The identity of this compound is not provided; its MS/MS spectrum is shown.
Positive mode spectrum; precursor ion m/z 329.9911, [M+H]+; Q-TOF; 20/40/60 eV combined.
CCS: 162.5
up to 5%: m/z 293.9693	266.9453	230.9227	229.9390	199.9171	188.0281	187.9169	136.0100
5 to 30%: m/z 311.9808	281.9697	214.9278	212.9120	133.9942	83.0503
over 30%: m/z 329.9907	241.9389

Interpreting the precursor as [M+H]+ gives M = 329.9911 - 1.0073, i.e. 328.9838 Da.
The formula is C11H12BrN3O2S (+1.4 ppm, RDBE 7).
Given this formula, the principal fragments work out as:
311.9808 C11H11BrN3OS+, loss of water (H2O)
241.9389 C7H5BrN3S+, loss of C4H8O2
214.9278 C6H4BrN2S+, loss of C5H9NO2
212.9120 C6H2BrN2S+, loss of C5H11NO2
83.0503 C5H7O+, loss of C6H6BrN3OS
Verdict: OC1(CNc2ncc3scc(Br)c3n2)CCOC1 (formula C11H12BrN3O2S).
